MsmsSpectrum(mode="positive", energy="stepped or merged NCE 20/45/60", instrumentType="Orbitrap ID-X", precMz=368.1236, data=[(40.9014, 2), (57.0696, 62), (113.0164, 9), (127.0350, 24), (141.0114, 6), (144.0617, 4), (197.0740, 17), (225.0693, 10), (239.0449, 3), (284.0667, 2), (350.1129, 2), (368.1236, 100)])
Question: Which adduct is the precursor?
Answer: [M+H]+
Question: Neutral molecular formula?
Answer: C17H19F2N3O2S
Question: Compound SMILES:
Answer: CC(C)(C)C(=O)Nc1nc(CC(=O)NCc2c(F)cccc2F)cs1
